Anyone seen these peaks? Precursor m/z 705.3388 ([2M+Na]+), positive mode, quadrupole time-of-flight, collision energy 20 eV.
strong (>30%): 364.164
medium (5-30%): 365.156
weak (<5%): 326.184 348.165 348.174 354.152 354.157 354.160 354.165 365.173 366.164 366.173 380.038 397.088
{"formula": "C19H23N3O3"}
